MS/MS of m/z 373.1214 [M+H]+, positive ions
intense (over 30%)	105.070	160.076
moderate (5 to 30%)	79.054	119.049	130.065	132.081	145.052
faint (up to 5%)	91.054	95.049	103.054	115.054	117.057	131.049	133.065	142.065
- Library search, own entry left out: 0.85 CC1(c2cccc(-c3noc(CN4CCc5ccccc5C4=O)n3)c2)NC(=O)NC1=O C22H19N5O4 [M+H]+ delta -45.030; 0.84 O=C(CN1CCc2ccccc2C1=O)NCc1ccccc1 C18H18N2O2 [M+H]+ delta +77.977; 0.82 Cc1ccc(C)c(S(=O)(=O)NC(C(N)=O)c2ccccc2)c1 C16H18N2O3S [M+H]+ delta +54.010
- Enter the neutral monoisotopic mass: 372.1144
- Formula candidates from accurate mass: C19H20N2O4S (-0.7 ppm), C11H19ClF6N4O (-2.8 ppm), C13H22ClF5O4 (+3.9 ppm), C22H19F3S (-4.9 ppm); 64 CHNOPSFCl formulas within 5 ppm
- Formula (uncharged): C19H20N2O4S
- What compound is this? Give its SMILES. O=C1c2ccccc2CCN1CC(=O)NS(=O)(=O)Cc1ccccc1C
- Instrument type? Orbitrap ID-X
- Collision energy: NCE 60%
